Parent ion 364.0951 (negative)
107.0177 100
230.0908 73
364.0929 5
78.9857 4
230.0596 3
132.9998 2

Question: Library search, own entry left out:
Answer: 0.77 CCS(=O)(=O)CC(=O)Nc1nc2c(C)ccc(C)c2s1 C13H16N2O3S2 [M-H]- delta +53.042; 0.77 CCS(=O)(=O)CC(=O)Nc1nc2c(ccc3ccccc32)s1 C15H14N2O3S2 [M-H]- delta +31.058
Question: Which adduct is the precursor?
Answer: [M-H]-
Question: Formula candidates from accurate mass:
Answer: C14H18F3N3O3S (+0.8 ppm), C11H25ClFN3O3S2 (+3.8 ppm), C13H23ClF3NO3S (-4.2 ppm), C12H20FN5O3S2 (+8.8 ppm); 114 CHNOPSFCl formulas within 10 ppm
Question: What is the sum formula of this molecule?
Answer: C14H18F3N3O3S
Question: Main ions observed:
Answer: 230.0908 C10H11F3N3-; 107.0177 C3H7O2S-; 78.9857 CH3O2S-
Question: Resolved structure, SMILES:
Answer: CC(C(=O)N1CCN(c2ccc(C(F)(F)F)cn2)CC1)S(C)(=O)=O
Question: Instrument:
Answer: Bruker timsTOF Pro 2
Question: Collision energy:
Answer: 20 eV
Question: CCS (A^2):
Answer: 181.4
